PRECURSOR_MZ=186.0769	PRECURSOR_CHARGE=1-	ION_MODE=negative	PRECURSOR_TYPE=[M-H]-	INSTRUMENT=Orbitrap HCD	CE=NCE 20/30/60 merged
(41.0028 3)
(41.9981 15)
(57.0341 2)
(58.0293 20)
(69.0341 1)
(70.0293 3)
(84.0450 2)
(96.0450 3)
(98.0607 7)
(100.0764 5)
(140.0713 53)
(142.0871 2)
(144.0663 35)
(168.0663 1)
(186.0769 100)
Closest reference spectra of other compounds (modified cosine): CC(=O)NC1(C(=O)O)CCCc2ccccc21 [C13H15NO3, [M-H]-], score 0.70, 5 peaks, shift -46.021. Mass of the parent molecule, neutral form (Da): 187.0845. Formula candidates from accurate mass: C8H13NO4 (-1.5 ppm). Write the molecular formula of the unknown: C8H13NO4. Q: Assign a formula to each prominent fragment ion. 144.0663 C6H10NO3-; 140.0713 C7H10NO2-; 58.0293 C2H4NO-. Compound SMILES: CC(=O)N1CCCC(O)(C(=O)O)C1.
